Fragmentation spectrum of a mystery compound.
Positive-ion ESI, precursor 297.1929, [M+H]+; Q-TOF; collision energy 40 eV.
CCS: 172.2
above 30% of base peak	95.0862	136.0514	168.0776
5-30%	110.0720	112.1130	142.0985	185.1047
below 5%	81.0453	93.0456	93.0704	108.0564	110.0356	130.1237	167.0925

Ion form [M+H]+; neutral M computed as 297.1929 - 1.0073 = 296.1856.
Accurate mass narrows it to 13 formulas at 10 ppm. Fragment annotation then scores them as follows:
C11H25FN4O4 -1.2 ppm, 82%
C14H24N4O3 +2.6 ppm, 100%
C12H29N2O4P -2.9 ppm, 85%
C12H26F2N4S +3.4 ppm, 54%
C13H29ClN2O3 -3.5 ppm, 70%
With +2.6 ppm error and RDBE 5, C14H24N4O3 fits the fragments better than the alternatives.
What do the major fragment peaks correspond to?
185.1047 C7H13N4O2+, loss of C7H12O
168.0776 C7H10N3O2+, loss of C7H15NO
142.0985 C6H12N3O+, loss of C8H13NO2
136.0514 C6H6N3O+, loss of C8H19NO2
112.1130 C7H14N+, loss of C7H11N3O3
110.0720 C5H8N3+, loss of C9H17NO3
95.0862 C7H11+, loss of C7H14N4O3
Possible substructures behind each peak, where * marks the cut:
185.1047 *NC(=O)Nc1ccn(CCOC)n1
168.0776 *C(=O)Nc1ccn(CCOC)n1
142.0985 *Nc1ccn(CCOC)n1
136.0514 *CCn1ccc(NC(*)=O)n1
These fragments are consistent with 1-{[(1R,2S)-2-hydroxycyclohexyl]methyl}-3-[1-(2-methoxyethyl)-1H-pyrazol-3-yl]urea, C14H24N4O3 (COCCn1ccc(NC(=O)NCC2CCCCC2O)n1).
